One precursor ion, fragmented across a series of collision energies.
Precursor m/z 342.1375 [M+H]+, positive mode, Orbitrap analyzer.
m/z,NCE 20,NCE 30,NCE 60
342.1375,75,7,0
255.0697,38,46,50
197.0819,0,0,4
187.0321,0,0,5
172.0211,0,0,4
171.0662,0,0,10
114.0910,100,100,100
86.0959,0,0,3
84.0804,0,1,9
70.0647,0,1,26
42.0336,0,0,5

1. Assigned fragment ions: 255.0697 C13H11N4S+, 114.0910 C6H12NO+, 70.0647 C4H8N+
2. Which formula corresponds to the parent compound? C17H19N5OS
3. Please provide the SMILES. c1ccc(-c2cc(SCCN3CCOCC3)n3ncnc3n2)cc1
